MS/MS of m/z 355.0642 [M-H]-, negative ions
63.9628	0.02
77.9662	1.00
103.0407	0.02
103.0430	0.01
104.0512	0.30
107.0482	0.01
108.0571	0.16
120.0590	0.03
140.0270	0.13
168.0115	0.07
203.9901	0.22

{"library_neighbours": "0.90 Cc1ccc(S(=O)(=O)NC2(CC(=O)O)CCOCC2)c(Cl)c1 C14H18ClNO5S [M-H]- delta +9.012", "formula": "C14H17ClN4O3S", "fragments": "203.9901 C7H7ClNO2S-; 108.0571 C5H6N3-; 77.9662 NO2S-", "name": "2-chloro-4-methyl-N-{[(2S,3S)-2-(1H-1,2,4-triazol-5-yl)oxolan-3-yl]methyl}benzene-1-sulfonamide", "smiles": "C1(CNS(=O)(=O)c2ccc(C)cc2Cl)CCOC1c1ncn[nH]1", "instrument": "Bruker timsTOF Pro 2", "collision_energy": "60 eV", "ccs": "177.4"}
